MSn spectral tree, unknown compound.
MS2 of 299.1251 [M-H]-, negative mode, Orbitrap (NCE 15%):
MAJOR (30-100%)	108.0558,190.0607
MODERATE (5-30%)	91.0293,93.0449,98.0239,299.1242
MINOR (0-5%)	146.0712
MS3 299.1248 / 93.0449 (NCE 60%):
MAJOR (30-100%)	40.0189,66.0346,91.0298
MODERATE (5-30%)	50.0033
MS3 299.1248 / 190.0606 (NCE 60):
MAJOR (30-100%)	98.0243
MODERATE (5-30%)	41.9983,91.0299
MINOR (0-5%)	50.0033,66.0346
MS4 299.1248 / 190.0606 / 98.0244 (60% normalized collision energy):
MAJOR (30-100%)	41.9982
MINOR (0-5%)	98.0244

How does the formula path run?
C14H15N6O2-, minus C9H10N4O2 gives C5H5N2-
Empirical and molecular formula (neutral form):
C14H16N6O2
Inferred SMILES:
O=C(CCC(=O)NN=Cc1ccc[nH]1)NN=Cc1ccc[nH]1
